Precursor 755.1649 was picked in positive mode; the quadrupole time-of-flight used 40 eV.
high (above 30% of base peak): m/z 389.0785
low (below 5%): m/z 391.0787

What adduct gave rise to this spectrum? [2M+Na]+. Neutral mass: 366.0886. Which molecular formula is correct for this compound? C16H18N2O6S.
